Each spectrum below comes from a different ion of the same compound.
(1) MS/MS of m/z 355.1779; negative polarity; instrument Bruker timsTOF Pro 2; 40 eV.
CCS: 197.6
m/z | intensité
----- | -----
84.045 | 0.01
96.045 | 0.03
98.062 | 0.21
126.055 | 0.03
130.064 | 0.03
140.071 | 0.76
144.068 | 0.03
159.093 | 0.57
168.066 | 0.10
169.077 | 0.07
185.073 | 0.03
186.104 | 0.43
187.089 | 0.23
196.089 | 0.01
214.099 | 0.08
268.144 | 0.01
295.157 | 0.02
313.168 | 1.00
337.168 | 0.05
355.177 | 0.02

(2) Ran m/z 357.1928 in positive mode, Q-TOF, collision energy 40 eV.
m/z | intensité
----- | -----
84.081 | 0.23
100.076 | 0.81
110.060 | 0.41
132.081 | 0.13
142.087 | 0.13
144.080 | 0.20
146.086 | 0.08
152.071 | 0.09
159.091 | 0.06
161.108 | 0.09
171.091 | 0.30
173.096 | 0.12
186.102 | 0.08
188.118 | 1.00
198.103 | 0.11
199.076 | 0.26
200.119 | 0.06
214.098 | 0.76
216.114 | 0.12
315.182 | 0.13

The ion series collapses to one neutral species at 356.1852 from 355.1779 as [M-H]-; 356.1855 from 357.1928 as [M+H]+.
1. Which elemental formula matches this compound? C19H24N4O3
2. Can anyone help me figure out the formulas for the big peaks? from the [M+H]+ precursor, 214.098 C12H12N3O+; 188.118 C11H14N3+; 171.091 C11H11N2+; 110.060 C6H8NO+; 100.076 C5H10NO+
3. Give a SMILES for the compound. CC(=O)N1CCCC(O)(C(=O)Nc2cnn(-c3ccc(C)cc3C)c2)C1
4. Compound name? 1-acetyl-N-[1-(2,4-dimethylphenyl)-1H-pyrazol-4-yl]-3-hydroxypiperidine-3-carboxamide
